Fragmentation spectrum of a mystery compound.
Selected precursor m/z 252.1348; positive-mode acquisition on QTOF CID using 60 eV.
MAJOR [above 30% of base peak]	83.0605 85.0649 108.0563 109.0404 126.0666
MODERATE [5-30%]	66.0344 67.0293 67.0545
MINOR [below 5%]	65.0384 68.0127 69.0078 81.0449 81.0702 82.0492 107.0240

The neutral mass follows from [M+H]+ as 252.1348 - 1.0073 = 251.1275 Da.
Got 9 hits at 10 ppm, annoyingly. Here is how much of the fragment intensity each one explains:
C12H17N3O3 +2.1 ppm, 100%
C9H18FN3O4 -2.4 ppm, 62%
C10H22NO4P -4.5 ppm, 86%
C10H14FN7 -7.8 ppm, 72%
Peak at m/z 83.0605: consistent with C4H7N2+ from C12H17N3O3, impossible for C10H22NO4P.
Fragment-based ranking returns C12H17N3O3; error = +2.1 ppm, RDBE = 6.
Sub-formulas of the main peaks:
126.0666 C5H8N3O+, loss of C7H10O2
109.0404 C5H5N2O+, loss of C7H13NO2
108.0563 C5H6N3+, loss of C7H12O3
85.0649 C5H9O+, loss of C7H9N3O2
83.0605 C4H7N2+, loss of C8H11NO3
Observed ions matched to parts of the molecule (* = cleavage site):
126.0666 *Nc1cc(C)[nH]c(=O)n1
109.0404 *c1cc(C)[nH]c(=O)n1
85.0649 *C1CCCCO1
The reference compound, C1CCCC(CC(=O)Nc2cc(C)[nH]c(=O)n2)O1, has the formula C12H17N3O3.
Exact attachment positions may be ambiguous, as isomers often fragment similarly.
